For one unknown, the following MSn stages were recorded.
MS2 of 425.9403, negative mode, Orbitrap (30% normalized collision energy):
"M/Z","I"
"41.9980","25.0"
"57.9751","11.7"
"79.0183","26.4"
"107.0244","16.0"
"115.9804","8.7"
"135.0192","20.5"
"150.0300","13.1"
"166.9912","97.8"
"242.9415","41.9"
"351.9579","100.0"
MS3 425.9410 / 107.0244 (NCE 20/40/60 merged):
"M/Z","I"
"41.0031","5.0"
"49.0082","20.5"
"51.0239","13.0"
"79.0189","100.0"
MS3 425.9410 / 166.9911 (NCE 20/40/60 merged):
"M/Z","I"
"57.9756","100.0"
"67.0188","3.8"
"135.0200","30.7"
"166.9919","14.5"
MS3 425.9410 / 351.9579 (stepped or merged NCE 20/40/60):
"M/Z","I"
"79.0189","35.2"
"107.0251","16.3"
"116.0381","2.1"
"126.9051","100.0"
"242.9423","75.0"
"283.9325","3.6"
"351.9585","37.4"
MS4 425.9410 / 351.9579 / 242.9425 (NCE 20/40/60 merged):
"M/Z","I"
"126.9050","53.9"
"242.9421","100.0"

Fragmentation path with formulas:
C14H9IN3O3S-, minus C9H6INO2S gives C5H3N2O-
C14H9IN3O3S-, minus C8H6INO gives C6H3N2O2S-
ADDUCT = [M-H]-
FORMULA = C14H10IN3O3S
SMILES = O=C(CSc1nnc(-c2ccco2)o1)Nc1ccc(I)cc1
NAME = 2-{[5-(2-furyl)-1,3,4-oxadiazol-2-yl]sulfanyl}-N-(4-iodophenyl)acetamide
